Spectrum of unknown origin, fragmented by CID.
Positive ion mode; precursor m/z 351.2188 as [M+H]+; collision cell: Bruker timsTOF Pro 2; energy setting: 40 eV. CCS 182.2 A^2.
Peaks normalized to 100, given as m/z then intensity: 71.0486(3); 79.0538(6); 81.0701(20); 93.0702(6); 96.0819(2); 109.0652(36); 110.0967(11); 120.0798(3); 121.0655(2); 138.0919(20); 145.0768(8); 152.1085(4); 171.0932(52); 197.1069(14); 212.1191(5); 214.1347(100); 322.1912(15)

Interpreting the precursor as [M+H]+ gives M = 351.2188 - 1.0073, i.e. 350.2115 Da.
Against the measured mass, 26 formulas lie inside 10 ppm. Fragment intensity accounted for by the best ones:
C19H31N2O2P -2.3 ppm, 96%
C21H26N4O +2.5 ppm, 100%
C20H31ClN2O -2.8 ppm, 96%
C11H24F2N10O +3.6 ppm, 97%
Going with C21H26N4O here - most fragments fit it, +2.5 ppm off, RDBE 11.
Candidate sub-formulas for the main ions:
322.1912 C20H24N3O+, loss of CH3N
214.1347 C13H16N3+, loss of C8H11NO
197.1069 C13H13N2+, loss of C8H14N2O
171.0932 C11H11N2+, loss of C10H16N2O
138.0919 C8H12NO+, loss of C13H15N3
109.0652 C7H9O+, loss of C14H18N4
81.0701 C6H9+, loss of C15H18N4O
Assign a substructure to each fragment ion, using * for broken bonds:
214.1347 *N1CCN(c2ccc3ccccc3n2)CC1
197.1069 *CCN(CC*)c1ccc2ccccc2n1
138.0919 *C(=O)C1CC12CCNCC2
Taken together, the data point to O=C(C1CC12CCNCC2)N1CCN(c2ccc3ccccc3n2)CC1 (C21H26N4O).
